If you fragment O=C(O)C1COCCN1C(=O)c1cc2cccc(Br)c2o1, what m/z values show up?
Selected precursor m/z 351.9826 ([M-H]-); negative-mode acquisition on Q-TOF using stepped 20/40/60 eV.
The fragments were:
78.9192 44
194.9451 100
238.9348 38
307.9926 43
351.9823 16
CCS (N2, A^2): 175.5
